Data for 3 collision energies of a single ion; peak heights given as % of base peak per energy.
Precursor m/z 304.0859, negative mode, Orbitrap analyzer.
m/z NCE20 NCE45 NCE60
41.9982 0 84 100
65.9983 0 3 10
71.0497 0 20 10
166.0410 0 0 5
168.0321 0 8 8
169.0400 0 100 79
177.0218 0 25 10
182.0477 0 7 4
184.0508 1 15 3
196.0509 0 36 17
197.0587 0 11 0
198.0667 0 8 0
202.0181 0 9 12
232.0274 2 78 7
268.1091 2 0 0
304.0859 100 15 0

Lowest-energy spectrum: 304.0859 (C15H15ClN3O2-) on top. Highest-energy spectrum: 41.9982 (CNO-) on top.
Adduct	[M-H]-
Fragments	232.0274 C11H7ClN3O-, 202.0181 C10H5ClN3-, 197.0587 C11H7N3O-, 196.0509 C11H6N3O-, 184.0508 C10H6N3O-, 177.0218 C9H6ClN2-, 169.0400 C10H5N2O-, 71.0497 C4H7O-
Formula	C15H16ClN3O2
Smiles	CCC1(O)CN(C(=O)c2cn[nH]c2-c2ccccc2Cl)C1
